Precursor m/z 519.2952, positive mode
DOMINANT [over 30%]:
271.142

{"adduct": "[2M+Na]+", "formula": "C14H20N2O2", "fragments": "271.142 C14H20N2NaO2+", "instrument": "Bruker timsTOF Pro 2", "collision_energy": "40 eV", "ccs": "235.6"}
